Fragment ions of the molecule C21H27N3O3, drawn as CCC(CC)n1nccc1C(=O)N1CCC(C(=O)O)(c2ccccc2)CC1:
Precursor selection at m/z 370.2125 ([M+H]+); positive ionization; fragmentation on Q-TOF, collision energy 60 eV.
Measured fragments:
intense (>30%): 95.0247
moderate (5-30%): 128.0629, 143.0865
faint (<5%): 115.0554, 124.0516, 127.0549
